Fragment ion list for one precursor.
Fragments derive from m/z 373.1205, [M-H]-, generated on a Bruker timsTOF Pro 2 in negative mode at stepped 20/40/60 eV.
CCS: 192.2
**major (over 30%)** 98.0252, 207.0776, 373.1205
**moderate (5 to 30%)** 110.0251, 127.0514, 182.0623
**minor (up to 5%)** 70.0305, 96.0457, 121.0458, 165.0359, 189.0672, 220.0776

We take [M-H]-, so the intact neutral weighs 373.1205 + 1.0073 = 374.1278 Da.
Accurate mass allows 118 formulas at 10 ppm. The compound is C19H19FN2O5 (-0.1 ppm, 11 rings plus double bonds).
What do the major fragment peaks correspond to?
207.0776 C10H11N2O3-, loss of C9H7FO2
182.0623 C9H9FNO2-, loss of C10H9NO3
127.0514 C5H7N2O2-, loss of C14H11FO3
110.0251 C5H4NO2-, loss of C14H14FNO3
98.0252 C4H4NO2-, loss of C15H14FNO3
Structure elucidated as O=C(O)CC(NC(=O)C1CC(=O)N(Cc2ccco2)C1)c1ccc(F)cc1; its formula is C19H19FN2O5.
